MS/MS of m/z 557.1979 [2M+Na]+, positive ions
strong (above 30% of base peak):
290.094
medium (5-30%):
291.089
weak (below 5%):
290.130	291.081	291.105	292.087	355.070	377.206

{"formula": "C12H17N3O2S", "instrument": "Bruker timsTOF Pro 2", "collision_energy": "40 eV", "ccs": "223.8"}
